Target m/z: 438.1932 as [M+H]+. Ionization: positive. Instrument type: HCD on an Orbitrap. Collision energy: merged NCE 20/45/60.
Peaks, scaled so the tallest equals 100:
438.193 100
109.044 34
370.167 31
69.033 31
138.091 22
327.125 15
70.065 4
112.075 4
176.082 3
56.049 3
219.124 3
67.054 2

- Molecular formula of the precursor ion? C23H25FN5O3+
- Note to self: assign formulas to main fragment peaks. 370.167 C19H21FN5O2+, 109.044 C7H6F+, 69.033 C4H5O+
- What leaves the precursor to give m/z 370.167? C4H4O
- Based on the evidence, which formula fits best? C23H24FN5O3
- Which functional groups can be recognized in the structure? amide, aniline nitrogen, benzene ring, pyridine, piperazine, pyrimidine, aryl fluoride
- SMILES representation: Cn1c(=O)n(Cc2ccccc2F)c(=O)c2c(N3CCN(C(=O)C4CC4)CC3)ccnc21
